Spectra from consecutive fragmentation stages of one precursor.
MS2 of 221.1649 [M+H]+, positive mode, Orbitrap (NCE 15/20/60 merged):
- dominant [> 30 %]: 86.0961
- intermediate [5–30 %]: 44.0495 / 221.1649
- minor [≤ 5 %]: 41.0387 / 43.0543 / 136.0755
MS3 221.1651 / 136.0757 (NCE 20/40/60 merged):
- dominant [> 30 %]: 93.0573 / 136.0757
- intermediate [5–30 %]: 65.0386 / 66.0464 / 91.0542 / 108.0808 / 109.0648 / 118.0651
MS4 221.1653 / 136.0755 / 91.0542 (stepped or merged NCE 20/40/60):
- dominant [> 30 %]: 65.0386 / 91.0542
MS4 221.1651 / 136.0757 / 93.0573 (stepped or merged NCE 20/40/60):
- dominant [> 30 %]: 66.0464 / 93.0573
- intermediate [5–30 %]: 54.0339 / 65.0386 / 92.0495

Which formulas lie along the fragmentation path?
C13H21N2O+, minus C5H11N gives C8H10NO+, minus CH3NO gives C7H7+
C13H21N2O+, minus C5H11N gives C8H10NO+, minus C2H3O gives C6H7N+
So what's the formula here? C13H20N2O. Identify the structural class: Carboxylic acids and derivatives / Amino acids, peptides, and analogues. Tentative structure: CCCNC(C)C(=O)Nc1ccccc1C. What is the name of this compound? prilocaine.
